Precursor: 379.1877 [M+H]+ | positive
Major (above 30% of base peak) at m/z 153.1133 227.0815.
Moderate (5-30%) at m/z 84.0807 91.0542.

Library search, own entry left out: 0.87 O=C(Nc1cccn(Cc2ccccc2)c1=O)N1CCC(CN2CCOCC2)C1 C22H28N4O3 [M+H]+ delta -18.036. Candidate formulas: C20H22N6O2 (0.0 ppm), C25H24F2O (+2.4 ppm), C19H26F4O3 (-3.7 ppm), C18H27N4O3P (-4.4 ppm), C15H30F4N2S2 (+4.7 ppm); 39 CHNOPSFCl formulas within 5 ppm. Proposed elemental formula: C20H22N6O2. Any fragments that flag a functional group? 91.0542 = benzyl/tropylium; 84.0807 = tetrahydropyridinium (piperidine type). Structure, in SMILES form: O=C(Nc1cccn(Cc2ccccc2)c1=O)N1CCC(n2ccnn2)CC1. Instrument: Orbitrap ID-X. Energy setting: NCE 20.
